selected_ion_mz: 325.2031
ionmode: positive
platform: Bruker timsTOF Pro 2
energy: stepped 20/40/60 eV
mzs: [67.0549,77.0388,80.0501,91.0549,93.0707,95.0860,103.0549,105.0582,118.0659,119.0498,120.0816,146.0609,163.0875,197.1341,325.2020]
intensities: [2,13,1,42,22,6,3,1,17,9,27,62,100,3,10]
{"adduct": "[M+H]+", "formula": "C19H24N4O", "precursor_ion": "C19H25N4O+", "diagnostic_ions": "91.0549 = benzyl/tropylium, 77.0388 = phenyl", "smiles": "O=C(NCc1ccc(Cn2cccn2)cc1)NC(C1CC1)C1CC1", "name": "3-(dicyclopropylmethyl)-1-({4-[(1H-pyrazol-1-yl)methyl]phenyl}methyl)urea"}
